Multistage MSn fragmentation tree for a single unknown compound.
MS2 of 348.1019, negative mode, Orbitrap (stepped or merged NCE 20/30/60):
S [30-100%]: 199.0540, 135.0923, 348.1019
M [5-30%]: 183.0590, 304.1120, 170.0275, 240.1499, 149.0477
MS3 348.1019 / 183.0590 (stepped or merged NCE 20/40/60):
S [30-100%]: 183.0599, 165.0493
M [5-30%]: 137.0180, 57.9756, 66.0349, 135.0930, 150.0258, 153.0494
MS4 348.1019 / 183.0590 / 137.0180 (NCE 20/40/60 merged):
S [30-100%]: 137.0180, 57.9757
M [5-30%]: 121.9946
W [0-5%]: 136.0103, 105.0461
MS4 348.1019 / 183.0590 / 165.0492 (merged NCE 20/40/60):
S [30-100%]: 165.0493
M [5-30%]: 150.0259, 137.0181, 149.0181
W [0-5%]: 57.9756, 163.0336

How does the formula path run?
C16H18N3O4S-, minus C8H7NO3 gives C8H11N2OS-, minus C2H6O gives C6H5N2S-
C16H18N3O4S-, minus C8H7NO3 gives C8H11N2OS-, minus H2O gives C8H9N2S-
1. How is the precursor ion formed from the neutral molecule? [M-H]-
2. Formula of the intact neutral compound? C16H19N3O4S
3. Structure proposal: c12c(nn(C)c1S(=O)(=O)N(C)c1ccc(C(=O)O)cc1)CCCC2
